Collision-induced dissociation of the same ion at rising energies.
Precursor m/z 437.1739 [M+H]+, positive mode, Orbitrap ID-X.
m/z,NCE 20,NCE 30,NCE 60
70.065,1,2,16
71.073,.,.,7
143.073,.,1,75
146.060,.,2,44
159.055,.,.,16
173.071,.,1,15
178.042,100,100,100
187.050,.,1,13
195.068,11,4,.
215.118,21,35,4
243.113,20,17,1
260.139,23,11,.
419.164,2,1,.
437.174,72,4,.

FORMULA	C24H25ClN4O2
SMILES	CC(C)Cn1nc(CC(=O)NCCc2c[nH]c3ccc(Cl)cc23)c2ccccc2c1=O
